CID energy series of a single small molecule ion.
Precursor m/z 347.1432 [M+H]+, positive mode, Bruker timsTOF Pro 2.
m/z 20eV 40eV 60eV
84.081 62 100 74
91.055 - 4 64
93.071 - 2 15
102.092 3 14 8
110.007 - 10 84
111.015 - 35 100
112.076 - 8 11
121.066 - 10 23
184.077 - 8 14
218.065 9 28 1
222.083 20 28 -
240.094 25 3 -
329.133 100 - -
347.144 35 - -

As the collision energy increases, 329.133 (C18H21N2O2S+) gives way to 111.015 (C5H5NS+) as the dominant ion.
Q: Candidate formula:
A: C18H22N2O3S
Q: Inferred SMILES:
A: Cc1ccc(OCc2nc(CC(=O)N(C)C3(CO)CC3)cs2)cc1
